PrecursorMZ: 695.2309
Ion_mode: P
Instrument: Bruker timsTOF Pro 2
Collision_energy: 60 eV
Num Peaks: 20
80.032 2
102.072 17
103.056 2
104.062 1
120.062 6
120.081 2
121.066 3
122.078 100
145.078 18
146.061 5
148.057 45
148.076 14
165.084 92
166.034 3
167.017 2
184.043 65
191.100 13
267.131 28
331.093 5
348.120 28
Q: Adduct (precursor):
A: [2M+H]+
Q: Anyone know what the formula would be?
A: C14H19F2N3O3S
Q: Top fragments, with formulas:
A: 165.084 C6H11F2N2O+; 148.076 C9H10NO+; 148.057 C6H8F2NO+; 146.061 C9H8NO+; 145.078 C6H10FN2O+; 122.078 C5H10F2N+; 120.062 C5H8F2N+; 102.072 C5H9FN+
Q: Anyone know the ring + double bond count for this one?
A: 6
Q: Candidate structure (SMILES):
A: CC(NC(=O)N1CCCC1C(F)F)c1cccc(S(N)(=O)=O)c1
